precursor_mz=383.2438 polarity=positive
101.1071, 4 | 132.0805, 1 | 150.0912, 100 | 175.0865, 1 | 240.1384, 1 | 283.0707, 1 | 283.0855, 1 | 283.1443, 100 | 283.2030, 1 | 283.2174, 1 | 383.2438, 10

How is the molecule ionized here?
[M+H]+
Formulas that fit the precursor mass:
C22H38OS2 (+0.3 ppm), C22H30N4O2 (-0.9 ppm), C17H30F4N4O (+2.5 ppm), C16H35ClN4O4 (+4.8 ppm); 20 CHNOPSFCl formulas within 5 ppm
Which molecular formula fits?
C22H30N4O2
What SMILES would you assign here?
COc1ccc(C(CNC(=O)Nc2cccc(C)c2)N2CCN(C)CC2)cc1
MS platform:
Orbitrap ID-X
CE:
NCE 20
